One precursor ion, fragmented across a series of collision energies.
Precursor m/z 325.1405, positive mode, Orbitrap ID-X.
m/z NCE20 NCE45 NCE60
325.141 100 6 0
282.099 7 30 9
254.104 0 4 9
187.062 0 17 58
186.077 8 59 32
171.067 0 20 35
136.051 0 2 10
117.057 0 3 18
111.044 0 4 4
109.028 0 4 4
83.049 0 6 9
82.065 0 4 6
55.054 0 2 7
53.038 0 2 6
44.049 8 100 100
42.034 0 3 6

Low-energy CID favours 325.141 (C16H17N6O2+), whereas high-energy CID favours 44.049 (C2H6N+).
ADDUCT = [M+H]+
FRAGMENTS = 282.099 C14H12N5O2+; 186.077 C9H8N5+; 44.049 C2H6N+
FORMULA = C16H16N6O2
SMILES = c1cnn(-c2cc(-c3noc(C45CNCC4COC5)n3)ccn2)c1
